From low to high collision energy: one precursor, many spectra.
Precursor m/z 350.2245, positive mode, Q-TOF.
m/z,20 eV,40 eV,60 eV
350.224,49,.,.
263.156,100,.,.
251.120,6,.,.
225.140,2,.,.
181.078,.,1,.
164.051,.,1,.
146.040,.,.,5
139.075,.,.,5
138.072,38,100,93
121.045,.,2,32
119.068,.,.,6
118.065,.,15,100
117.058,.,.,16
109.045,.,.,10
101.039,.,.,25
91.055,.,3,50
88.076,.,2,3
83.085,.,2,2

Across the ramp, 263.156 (C15H20FN2O+) is the base peak at the low end and 118.065 (C8H8N+) at the high end.
Which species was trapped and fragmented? [M+H]+
What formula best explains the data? C19H28FN3O2
Any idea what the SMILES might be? O=C(NCC(c1ccc(F)cc1)N1CCOCC1)NC1CCCCC1
